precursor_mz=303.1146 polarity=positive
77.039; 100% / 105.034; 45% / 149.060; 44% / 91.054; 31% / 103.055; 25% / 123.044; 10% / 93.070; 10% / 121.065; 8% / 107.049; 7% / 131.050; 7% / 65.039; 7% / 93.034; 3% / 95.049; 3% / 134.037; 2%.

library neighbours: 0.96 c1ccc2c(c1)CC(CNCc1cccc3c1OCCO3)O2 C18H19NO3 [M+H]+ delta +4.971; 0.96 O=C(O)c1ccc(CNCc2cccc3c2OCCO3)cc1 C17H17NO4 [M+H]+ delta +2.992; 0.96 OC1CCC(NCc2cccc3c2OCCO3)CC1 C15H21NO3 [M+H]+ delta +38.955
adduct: [M+H]+
candidate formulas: C16H15FN2O3 (+2.2 ppm), C11H24ClFN2S2 (+6.5 ppm), C16H15F5 (-6.8 ppm), C14H15ClN6 (+8.8 ppm), C10H20ClFN2O5 (+9.4 ppm); 50 CHNOPSFCl formulas within 10 ppm
formula: C16H15FN2O3
precursor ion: C16H16FN2O3+
smiles: O=C(NCc1cccc2c1OCCO2)Nc1ccccc1F
instrument: Bruker timsTOF Pro 2
collision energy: 60 eV
ccs: 166.4
